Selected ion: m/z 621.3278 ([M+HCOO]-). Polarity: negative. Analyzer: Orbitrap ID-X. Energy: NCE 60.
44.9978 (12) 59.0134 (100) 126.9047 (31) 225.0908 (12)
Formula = C32H48O9
Fragments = 59.0134 C2H3O2-, 44.9978 CHO2-
Diagnostic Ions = 59.0134 = acetate or sugar cross-ring ion
Name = Oleandrin
Smiles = COC1CC(OC2CCC3(C)C(CCC4C3CCC3(C)C(C5=CC(=O)OC5)C(OC(C)=O)CC43O)C2)OC(C)C1O
Main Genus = Nerium
